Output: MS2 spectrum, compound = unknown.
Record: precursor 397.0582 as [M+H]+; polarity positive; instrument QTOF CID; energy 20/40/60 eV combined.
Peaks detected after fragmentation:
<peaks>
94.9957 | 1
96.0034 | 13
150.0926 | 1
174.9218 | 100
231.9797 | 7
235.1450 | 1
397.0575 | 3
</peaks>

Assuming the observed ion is [M+H]+, M is 397.0582 - 1.0073 = 396.0509 Da.
Allowing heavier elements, C17H21BrN2O2S fits at +0.5 ppm (RDBE 8).
Top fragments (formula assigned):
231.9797 C8H11BrNS+, loss of C9H11NO2
174.9218 C5H4BrS+, loss of C12H18N2O2
96.0034 C5H4S+, loss of C12H18BrN2O2
Structure: CCOc1ccccc1NC(=O)C(C)N(C)Cc1ccc(Br)s1 (C17H21BrN2O2S).
